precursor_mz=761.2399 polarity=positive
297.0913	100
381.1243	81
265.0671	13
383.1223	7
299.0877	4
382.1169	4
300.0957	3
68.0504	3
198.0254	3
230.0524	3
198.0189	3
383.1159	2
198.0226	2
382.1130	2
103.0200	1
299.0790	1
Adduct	[2M+H]+
Formula	C16H20N4O5S
Groups	amide; methoxy; sulfonamide; benzene ring; pyrrolidine
Smiles	C1(c2nc(C)no2)CC(OC)CN1S(=O)(=O)c1ccc(C(=O)NC)cc1
Name	4-{[(2R,4S)-4-methoxy-2-(3-methyl-1,2,4-oxadiazol-5-yl)pyrrolidin-1-yl]sulfonyl}-N-methylbenzamide
Instrument	Bruker timsTOF Pro 2
Collision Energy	stepped 20/40/60 eV
Ccs	258.5
